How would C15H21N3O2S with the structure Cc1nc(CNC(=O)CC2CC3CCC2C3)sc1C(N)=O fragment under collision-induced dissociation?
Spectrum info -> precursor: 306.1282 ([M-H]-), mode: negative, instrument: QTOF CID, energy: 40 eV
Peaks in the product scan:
98.0071;100 = C4H4NS-
141.0121;36 = C5H5N2OS-
70.9967;8
